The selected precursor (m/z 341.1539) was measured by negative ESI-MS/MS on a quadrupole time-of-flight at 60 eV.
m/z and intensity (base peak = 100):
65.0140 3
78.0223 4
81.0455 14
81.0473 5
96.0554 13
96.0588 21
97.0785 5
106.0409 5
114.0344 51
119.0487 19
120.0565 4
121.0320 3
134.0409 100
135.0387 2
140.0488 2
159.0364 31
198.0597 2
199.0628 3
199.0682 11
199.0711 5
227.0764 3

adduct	[M-H]-
formula	C17H19FN6O
smiles	Cc1cc(NC(=O)c2cn(-c3ccc(F)cc3)nn2)n(C(C)(C)C)n1
